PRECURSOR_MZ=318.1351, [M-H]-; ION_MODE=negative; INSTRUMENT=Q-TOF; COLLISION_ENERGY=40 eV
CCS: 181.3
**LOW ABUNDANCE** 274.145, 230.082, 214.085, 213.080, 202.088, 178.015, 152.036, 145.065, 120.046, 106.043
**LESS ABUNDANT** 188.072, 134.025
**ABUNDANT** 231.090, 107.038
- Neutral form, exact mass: 319.1420
- Elemental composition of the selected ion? C17H20NO5-
- For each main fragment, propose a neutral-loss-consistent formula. 274.145 C16H20NO3-, 231.090 C13H13NO3-, 188.072 C11H10NO2-, 134.025 C7H4NO2-, 107.038 C6H5NO-
- Assignment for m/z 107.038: C6H5NO-
- What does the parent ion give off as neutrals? CO2 (carbon dioxide) to 274.145
- What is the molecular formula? C17H21NO5
- Equivalents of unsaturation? 8
- Functional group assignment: carboxylic acid; amide; benzene ring
- Candidate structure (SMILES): CC(C)Oc1ccc(C(=O)O)cc1NC(=O)C1CC2CCC1O2
